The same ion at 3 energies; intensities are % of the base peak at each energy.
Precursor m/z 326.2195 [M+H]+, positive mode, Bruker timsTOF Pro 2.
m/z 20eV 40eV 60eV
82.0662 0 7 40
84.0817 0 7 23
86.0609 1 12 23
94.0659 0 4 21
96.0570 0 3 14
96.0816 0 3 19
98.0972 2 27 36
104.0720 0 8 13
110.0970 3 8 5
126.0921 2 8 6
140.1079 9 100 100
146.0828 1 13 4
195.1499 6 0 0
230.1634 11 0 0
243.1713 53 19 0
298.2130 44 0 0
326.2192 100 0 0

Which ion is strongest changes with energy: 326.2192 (C15H28N5O3+) at the low end, 140.1079 (C8H14NO+) at the high end.
Fragments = 243.1713 C12H23N2O3+; 146.0828 C6H12NO3+; 140.1079 C8H14NO+; 104.0720 C4H10NO2+; 98.0972 C6H12N+; 96.0816 C6H10N+; 96.0570 C4H6N3+; 94.0659 C6H8N+
Formula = C15H27N5O3
Smiles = CN(C)C(=O)COCC1CN(Cc2cnnn2C)CC(C)(C)O1
